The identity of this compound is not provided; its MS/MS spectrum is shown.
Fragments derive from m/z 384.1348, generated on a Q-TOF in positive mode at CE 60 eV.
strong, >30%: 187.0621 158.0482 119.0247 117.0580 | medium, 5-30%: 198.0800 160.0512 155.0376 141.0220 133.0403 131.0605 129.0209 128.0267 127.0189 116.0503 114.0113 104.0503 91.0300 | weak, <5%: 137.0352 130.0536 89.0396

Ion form [M+H]+; neutral M computed as 384.1348 - 1.0073 = 383.1275.
Accurate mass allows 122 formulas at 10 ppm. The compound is C18H18ClN7O (+3.6 ppm, 13 rings plus double bonds).
Explained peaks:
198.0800 C9H13ClN3+, loss of C9H6N4O
187.0621 C9H7N4O+, loss of C9H12ClN3
160.0512 C8H6N3O+, loss of C10H13ClN4
155.0376 C7H8ClN2+, loss of C11H11N5O
133.0403 C7H5N2O+, loss of C11H14ClN5
131.0605 C8H7N2+, loss of C10H12ClN5O
129.0209 C5H6ClN2+, loss of C13H13N5O
119.0247 C6H3N2O+, loss of C12H16ClN5
117.0580 C8H7N+, loss of C10H12ClN6O
Portions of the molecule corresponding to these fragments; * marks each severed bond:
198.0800 *N1CCN(c2ccncc2Cl)CC1
187.0621 *C(=O)Nc1ccc(-n2cccn2)nc1
129.0209 *N(*)c1ccncc1Cl
119.0247 *C(=O)Nc1ccc(*)nc1
The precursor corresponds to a C18H18ClN7O species with structure O=C(Nc1ccc(-n2cccn2)nc1)N1CCN(c2ccncc2Cl)CC1.
